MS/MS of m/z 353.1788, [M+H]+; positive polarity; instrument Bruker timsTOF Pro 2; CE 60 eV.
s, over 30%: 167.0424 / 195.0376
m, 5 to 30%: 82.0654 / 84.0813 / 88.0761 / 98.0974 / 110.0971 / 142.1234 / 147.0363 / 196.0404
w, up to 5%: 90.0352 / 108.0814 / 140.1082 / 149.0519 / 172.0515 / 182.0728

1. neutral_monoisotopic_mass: 352.1711
2. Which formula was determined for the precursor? C17H23F2N4O2+
3. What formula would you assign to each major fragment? 195.0376 C9H5F2N2O+; 167.0424 C8H5F2N2+; 142.1234 C8H16NO+; 110.0971 C7H12N+; 84.0813 C5H10N+
4. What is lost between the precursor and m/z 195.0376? C8H18N2O
5. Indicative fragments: 84.0813 = tetrahydropyridinium (piperidine type)
6. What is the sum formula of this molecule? C17H22F2N4O2
7. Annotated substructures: amide; methoxy; tertiary amine; pyridine; piperidine; imidazole
8. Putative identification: 2-(difluoromethyl)-N-[1-(2-methoxyethyl)piperidin-4-yl]imidazo[1,2-a]pyridine-3-carboxamide
9. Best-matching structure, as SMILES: C(F)(F)c1nc2ccccn2c1C(=O)NC1CCN(CCOC)CC1
